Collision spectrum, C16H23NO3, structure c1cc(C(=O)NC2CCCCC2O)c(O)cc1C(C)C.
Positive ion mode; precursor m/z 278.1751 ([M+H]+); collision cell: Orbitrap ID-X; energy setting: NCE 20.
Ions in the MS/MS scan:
81.070, 2 = C6H9+ | 98.096, 59 = C6H12N+ | 116.107, 67 = C6H14NO+ | 163.075, 100 = C10H11O2+ | 260.164, 9 = C16H22NO2+ | 278.175, 33 = C16H24NO3+
